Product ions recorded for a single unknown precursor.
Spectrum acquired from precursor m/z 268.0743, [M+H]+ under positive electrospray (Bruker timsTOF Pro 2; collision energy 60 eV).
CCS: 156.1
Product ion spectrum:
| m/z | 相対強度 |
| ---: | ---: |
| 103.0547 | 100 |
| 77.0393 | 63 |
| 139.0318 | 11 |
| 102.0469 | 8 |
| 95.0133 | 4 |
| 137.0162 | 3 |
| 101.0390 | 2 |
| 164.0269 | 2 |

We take [M+H]+, so the intact neutral weighs 268.0743 - 1.0073 = 267.0670 Da.
Accurate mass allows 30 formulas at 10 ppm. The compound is C13H14ClNO3 (+3.0 ppm, 7 rings plus double bonds).
Annotated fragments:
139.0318 C8H8Cl+, loss of C5H7NO3
103.0547 C8H7+, loss of C5H8ClNO3
102.0469 C8H6+, loss of C5H9ClNO3
95.0133 C5H3O2+, loss of C8H12ClNO
77.0393 C6H5+, loss of C7H10ClNO3; phenyl
Proposed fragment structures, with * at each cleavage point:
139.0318 *CCc1ccccc1Cl
103.0547 *CCc1ccccc1*
102.0469 *CCc1ccccc1*
95.0133 *C(=O)C1(C(*)=O)CC1
Output: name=1-{[2-(2-chlorophenyl)ethyl]carbamoyl}cyclopropane-1-carboxylic acid; formula=C13H14ClNO3; smiles=O=C(O)C1(C(=O)NCCc2ccccc2Cl)CC1
